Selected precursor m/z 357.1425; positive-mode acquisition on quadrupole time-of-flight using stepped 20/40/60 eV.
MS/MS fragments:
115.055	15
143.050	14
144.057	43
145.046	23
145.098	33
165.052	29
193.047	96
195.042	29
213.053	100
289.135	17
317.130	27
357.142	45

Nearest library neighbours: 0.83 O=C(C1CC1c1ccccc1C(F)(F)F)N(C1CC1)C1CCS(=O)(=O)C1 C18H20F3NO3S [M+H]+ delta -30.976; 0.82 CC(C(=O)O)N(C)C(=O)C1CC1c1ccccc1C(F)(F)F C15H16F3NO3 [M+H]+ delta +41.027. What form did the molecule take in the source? [M+H]+. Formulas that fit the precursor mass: C17H19F3N2O3 (+1.3 ppm), C10H16F4N8O2 (+5.6 ppm), C11H22ClFN6O4 (-6.4 ppm), C13H15F3N8O (+8.8 ppm), C15H21FN4O3S (+9.5 ppm); 79 CHNOPSFCl formulas within 10 ppm. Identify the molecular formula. C17H19F3N2O3. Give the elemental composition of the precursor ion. C17H20F3N2O3+. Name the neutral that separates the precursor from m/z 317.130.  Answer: F2H2. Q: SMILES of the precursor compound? O=C(CO)N1CCN(C(=O)C2CC2c2ccccc2C(F)(F)F)CC1. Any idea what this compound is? 2-hydroxy-1-(4-{2-[2-(trifluoromethyl)phenyl]cyclopropanecarbonyl}piperazin-1-yl)ethan-1-one.
